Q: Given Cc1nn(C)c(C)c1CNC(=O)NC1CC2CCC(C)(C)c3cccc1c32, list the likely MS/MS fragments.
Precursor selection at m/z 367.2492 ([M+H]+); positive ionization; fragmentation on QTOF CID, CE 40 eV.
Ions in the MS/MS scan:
ion at 185.133, 9
ion at 166.098, 23
ion at 143.086, 3
ion at 123.092, 100
ion at 111.092, 41
Ion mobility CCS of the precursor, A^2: 198.3
